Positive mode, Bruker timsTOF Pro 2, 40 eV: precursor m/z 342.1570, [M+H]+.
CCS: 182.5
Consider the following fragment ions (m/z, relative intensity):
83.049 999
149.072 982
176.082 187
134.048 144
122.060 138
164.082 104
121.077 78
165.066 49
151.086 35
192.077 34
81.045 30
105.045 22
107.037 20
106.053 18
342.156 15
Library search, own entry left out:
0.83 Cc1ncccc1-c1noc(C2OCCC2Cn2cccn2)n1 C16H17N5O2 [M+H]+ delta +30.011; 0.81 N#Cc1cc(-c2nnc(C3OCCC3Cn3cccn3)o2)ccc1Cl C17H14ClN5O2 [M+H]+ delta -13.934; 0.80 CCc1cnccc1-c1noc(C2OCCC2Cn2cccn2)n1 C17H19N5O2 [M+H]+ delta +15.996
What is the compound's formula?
C17H19N5O3
Identify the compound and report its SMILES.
COc1cc(-c2noc(C3OCCC3Cn3cccn3)n2)cnc1C
